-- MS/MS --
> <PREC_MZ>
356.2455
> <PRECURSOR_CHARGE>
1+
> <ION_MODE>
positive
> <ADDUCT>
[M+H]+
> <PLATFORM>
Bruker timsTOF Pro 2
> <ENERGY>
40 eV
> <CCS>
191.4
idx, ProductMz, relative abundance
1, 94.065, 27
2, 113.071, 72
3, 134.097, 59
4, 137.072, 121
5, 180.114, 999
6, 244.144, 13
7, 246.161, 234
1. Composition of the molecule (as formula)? C20H29N5O
2. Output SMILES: Cc1cccc(N2CCN(CCNC(=O)N3CCC(C#N)CC3)CC2)c1
